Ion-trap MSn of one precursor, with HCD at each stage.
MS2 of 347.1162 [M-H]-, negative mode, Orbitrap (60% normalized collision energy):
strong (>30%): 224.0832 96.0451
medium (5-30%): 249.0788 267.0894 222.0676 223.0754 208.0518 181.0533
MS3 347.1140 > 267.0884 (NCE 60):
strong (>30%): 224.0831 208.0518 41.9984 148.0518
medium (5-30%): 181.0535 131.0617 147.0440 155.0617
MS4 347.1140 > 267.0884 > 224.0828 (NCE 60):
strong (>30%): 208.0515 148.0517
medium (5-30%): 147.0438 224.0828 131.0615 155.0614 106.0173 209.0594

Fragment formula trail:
C19H15N4O3- -(C5H4O)-> C14H11N4O2- -(CHNO)-> C13H10N3O-
{"formula": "C19H16N4O3", "smiles": "Cc1nn(-c2ccccc2)c2[nH]cc(C(=O)NCc3ccco3)c(=O)c12"}
